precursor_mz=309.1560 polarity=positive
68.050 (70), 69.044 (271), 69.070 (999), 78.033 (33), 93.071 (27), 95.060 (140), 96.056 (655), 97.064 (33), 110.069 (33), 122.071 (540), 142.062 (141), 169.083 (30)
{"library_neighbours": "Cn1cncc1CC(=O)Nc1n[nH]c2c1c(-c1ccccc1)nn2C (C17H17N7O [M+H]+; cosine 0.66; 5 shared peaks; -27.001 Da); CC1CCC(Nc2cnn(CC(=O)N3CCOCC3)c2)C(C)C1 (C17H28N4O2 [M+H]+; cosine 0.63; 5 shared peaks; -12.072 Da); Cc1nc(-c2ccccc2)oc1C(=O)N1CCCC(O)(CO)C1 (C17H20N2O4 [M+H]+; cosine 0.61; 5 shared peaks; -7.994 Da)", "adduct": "[M+H]+", "candidate_formulas": "C14H20N4O4 (+0.9 ppm), C12H17FN8O (-7.2 ppm), C12H19F3N4O2 (+8.8 ppm); 24 CHNOPSFCl formulas within 10 ppm", "formula": "C14H20N4O4", "smiles": "CC(NC(=O)C1CCCC1)C(=O)Nc1cnn(CC(=O)O)c1", "instrument": "Bruker timsTOF Pro 2", "collision_energy": "60 eV", "ccs": "181.5"}
